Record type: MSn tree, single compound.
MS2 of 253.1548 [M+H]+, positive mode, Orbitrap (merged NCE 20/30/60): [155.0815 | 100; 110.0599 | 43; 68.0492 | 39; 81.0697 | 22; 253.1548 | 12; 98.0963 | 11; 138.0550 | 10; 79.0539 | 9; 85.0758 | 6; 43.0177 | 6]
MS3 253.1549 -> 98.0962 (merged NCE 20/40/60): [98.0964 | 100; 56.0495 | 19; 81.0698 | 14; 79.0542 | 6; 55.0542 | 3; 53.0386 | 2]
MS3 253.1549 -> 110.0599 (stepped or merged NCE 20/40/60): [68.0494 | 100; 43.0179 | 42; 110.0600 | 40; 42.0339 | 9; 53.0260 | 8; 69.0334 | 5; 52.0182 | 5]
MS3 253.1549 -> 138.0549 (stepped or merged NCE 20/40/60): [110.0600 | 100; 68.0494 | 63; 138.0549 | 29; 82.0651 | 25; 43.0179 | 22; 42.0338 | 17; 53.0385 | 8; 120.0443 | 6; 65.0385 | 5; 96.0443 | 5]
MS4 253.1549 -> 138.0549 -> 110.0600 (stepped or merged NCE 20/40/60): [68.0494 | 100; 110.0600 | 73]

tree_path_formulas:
C13H21N2O3+ -(C7H9NO3)-> C6H12N+
C13H21N2O3+ -(C7H13NO2)-> C6H8NO+
C13H21N2O3+ -(C6H13NO)-> C7H8NO2+ -(CO)-> C6H8NO+
FORMULA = C13H20N2O3
SMILES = Cc1noc(C)c1CC(=O)NC1(CO)CCCC1
